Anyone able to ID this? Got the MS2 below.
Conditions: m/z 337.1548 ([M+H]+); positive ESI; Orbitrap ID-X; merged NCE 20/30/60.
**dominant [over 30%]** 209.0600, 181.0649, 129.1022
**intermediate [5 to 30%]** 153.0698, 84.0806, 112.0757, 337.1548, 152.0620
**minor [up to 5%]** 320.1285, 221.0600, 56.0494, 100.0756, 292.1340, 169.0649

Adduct [M+H]+ -> M = 337.1548 - 1.0073 = 336.1475 Da
With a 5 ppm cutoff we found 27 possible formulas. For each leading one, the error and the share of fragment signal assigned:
C20H20N2O3 +0.4 ppm, 100%
C10H18F2N8O3 +1.6 ppm, 100%
C13H20N8OS -1.7 ppm, 100%
Result: C20H20N2O3 (+0.4 ppm, RDBE 12). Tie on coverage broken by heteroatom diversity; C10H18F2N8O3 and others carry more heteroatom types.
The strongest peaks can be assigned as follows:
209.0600 C14H9O2+, loss of C6H12N2O
181.0649 C13H9O+, loss of C7H12N2O2
153.0698 C12H9+, loss of C8H12N2O3
152.0620 C12H8+, loss of C8H13N2O3
129.1022 C6H13N2O+, loss of C14H8O2
112.0757 C6H10NO+, loss of C14H11NO2
84.0806 C5H10N+, loss of C15H11NO3; tetrahydropyridinium (piperidine type)
Putative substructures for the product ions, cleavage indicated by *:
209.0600 *C(=O)Cc1cc2c(ccc3ccccc32)o1
181.0649 *Cc1cc2c(ccc3ccccc32)o1
129.1022 *N1CCCC(C(N)=O)C1
84.0806 *C1CCCN(*)C1
Formula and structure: C20H20N2O3; C1(C(N)=O)CCCN(C(=O)Cc2cc3c(ccc4ccccc43)o2)C1
